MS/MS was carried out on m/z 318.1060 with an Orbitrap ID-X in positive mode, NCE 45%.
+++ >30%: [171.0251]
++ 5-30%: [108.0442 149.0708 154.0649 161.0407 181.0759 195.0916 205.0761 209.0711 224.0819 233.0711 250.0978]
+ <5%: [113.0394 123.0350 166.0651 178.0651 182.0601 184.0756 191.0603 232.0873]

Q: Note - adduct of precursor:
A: [M+H]+
Q: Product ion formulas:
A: 250.0978 C15H12N3O+; 233.0711 C15H9N2O+; 232.0873 C15H10N3+; 224.0819 C13H10N3O+; 171.0251 C8H5F2O2+; 108.0442 C6H6NO+
Q: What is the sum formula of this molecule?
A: C16H13F2N3O2
Q: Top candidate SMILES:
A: Cc1[nH]nc2cc(NC(=O)c3cccc(OC(F)F)c3)ccc12
